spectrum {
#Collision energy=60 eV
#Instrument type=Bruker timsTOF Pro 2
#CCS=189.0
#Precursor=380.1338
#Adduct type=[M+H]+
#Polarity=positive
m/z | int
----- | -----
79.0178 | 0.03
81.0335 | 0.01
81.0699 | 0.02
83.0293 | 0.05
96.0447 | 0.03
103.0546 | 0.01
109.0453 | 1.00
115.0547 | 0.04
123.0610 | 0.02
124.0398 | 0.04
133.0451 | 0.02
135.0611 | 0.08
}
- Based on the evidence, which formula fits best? C19H22FNO4S
- Proposed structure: C(=O)(NC(c1ccccc1F)C1CCCC1)c1ccc(CS(C)(=O)=O)o1
